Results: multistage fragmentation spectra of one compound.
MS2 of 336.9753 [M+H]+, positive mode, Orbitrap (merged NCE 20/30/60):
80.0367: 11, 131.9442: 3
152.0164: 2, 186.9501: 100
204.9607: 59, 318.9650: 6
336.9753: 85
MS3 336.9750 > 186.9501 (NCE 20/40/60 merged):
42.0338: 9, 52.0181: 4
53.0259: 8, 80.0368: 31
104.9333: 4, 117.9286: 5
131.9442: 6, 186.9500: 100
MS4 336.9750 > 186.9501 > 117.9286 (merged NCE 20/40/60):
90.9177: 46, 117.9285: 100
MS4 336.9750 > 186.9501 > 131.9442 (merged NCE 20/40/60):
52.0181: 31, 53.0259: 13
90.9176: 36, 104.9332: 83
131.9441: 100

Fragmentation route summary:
C12H10BrN4OS+ -(C7H6N2S)-> C5H4BrN2O+ -(C2HNO)-> C3H3BrN+
1. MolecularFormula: C12H9BrN4OS
2. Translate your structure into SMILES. Cn1cc(Br)c(C(=O)Nc2nc3ccccc3s2)n1
